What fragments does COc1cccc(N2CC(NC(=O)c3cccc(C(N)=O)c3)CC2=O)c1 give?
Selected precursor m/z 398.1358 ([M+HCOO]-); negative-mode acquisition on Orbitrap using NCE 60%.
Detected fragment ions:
41.9982 ... 1.00 CNO- / 44.9979 ... 0.17 / 120.0456 ... 0.06 C7H6NO- / 145.0409 ... 0.05 C8H5N2O- / 163.0515 ... 0.12 C8H7N2O2- / 173.0484 ... 0.06 C10H7NO2- /
188.0722 ... 0.04 C11H10NO2-
